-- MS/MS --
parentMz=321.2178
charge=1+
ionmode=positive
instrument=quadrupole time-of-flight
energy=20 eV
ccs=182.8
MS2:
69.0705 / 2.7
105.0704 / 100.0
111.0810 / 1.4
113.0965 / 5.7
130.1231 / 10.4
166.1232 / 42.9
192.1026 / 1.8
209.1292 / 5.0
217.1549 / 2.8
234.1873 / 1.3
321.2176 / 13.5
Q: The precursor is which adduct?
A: [M+H]+
Q: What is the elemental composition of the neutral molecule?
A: C18H28N2O3
Q: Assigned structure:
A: C(=O)(NC1CC(C)OC(C)C1)N(CCO)Cc1ccc(C)cc1
